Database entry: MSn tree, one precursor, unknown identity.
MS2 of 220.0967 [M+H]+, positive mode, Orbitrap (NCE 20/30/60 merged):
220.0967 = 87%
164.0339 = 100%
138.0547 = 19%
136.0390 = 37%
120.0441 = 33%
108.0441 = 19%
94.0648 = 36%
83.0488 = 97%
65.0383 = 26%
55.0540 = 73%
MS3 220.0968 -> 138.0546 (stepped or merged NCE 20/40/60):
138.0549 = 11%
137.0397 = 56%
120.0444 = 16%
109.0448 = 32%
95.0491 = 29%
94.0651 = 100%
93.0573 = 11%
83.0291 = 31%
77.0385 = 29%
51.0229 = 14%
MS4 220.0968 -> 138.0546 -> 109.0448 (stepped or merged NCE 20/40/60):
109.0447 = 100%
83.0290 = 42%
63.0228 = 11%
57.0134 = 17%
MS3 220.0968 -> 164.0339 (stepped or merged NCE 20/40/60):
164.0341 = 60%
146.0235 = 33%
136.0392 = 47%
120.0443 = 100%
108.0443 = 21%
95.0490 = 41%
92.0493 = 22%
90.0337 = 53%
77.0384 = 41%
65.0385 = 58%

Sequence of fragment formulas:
C12H14NO3+ -(C5H6O)-> C7H8NO2+
C12H14NO3+ -(C4H8)-> C8H6NO3+
formula	C12H13NO3
smiles	CC1CC1C(=O)Nc1ccc(C(=O)O)cc1
